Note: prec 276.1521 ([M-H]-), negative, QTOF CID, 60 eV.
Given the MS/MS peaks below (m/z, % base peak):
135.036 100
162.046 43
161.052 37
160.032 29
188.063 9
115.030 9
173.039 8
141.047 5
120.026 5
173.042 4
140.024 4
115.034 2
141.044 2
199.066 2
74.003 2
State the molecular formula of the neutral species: C15H20FN3O
Deduced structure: n1cnc(NC(CC)CC(C)CO)c2cc(F)ccc12
